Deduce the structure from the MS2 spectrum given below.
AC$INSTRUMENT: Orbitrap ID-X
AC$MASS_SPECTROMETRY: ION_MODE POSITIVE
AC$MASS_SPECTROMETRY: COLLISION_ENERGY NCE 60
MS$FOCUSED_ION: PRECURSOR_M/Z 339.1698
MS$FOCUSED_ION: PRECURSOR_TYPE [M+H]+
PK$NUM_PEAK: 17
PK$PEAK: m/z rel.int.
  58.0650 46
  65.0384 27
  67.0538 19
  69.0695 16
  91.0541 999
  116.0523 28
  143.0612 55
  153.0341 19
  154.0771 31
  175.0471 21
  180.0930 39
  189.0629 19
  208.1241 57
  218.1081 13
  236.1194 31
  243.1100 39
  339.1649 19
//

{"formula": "C20H22N2O3", "smiles": "CCOc1ccc(N2C(=O)CC(N(C)Cc3ccccc3)C2=O)cc1", "name": "3-[benzyl(methyl)amino]-1-(4-ethoxyphenyl)pyrrolidine-2,5-dione"}
